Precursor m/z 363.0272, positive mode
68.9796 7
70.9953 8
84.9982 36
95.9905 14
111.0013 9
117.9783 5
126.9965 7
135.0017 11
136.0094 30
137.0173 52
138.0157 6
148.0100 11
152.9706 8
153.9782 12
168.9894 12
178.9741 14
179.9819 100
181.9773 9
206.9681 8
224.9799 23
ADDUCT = [M+H]+
FORMULA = C16H11FN2O3S2
GROUPS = ester, benzene ring, thiophene, imidazole, thiazole, aryl fluoride
SMILES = O=C(OCCOc1ccccc1F)c1cc2c(nc3sccn32)s1
INSTRUMENT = Bruker timsTOF Pro 2
COLLISION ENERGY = 60 eV
CCS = 184.8
